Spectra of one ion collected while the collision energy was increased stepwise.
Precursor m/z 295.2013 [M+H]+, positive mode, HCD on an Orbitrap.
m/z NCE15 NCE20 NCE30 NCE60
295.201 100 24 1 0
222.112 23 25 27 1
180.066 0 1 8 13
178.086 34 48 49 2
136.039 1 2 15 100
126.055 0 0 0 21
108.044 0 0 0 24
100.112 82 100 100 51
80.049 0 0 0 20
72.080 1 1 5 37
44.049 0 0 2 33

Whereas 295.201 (C16H27N2O3+) is the most intense fragment under gentle conditions, 136.039 (C7H6NO2+) prevails under harsh ones.
Major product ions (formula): 222.112 C12H16NO3+; 180.066 C9H10NO3+; 178.086 C10H12NO2+; 136.039 C7H6NO2+; 126.055 C6H8NO2+; 108.044 C6H6NO+; 100.112 C6H14N+; 80.049 C5H6N+. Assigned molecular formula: C16H26N2O3. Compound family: Benzenoids > Benzene and substituted derivatives > Benzoic acids and derivatives. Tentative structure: CCCOc1ccc(C(=O)OCCN(CC)CC)cc1N. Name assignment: proparacaine.
